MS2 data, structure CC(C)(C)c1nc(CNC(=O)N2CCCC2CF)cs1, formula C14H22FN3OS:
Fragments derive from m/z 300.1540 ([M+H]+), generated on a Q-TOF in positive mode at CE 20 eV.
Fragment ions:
104.088 18
130.067 4
154.069 22
197.075 100
300.155 46
Collision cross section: 169.3
